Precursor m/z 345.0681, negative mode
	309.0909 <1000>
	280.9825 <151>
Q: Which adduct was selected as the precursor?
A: [M+Cl]-
Q: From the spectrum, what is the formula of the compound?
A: C14H18N2O4S
Q: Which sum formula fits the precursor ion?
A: C14H18ClN2O4S-
Q: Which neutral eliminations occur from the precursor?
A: ClH (hydrogen chloride) to 309.0909
Q: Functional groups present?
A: ester, amide, methoxy, pyrrolidine, thiophene
Q: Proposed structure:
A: COC(=O)c1csc(NC(=O)C2(C)CCN(C(C)=O)C2)c1
Q: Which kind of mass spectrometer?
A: Orbitrap ID-X
Q: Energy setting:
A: NCE 15
